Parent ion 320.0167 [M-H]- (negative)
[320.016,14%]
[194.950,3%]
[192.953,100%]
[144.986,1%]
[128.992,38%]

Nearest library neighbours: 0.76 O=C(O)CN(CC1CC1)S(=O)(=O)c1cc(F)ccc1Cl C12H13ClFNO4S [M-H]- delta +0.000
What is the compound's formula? C12H13ClFNO4S
Which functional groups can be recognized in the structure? carboxylic acid, sulfonamide, benzene ring, pyrrolidine, aryl fluoride, aryl chloride
Structure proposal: CC1CCC(C(=O)O)N1S(=O)(=O)c1cc(F)ccc1Cl
What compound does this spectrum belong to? rac-(2R,5R)-1-(2-chloro-5-fluorobenzenesulfonyl)-5-methylpyrrolidine-2-carboxylic acid
Which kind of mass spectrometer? Bruker timsTOF Pro 2
Which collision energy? 20/40/60 eV combined
CCS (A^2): 164.3
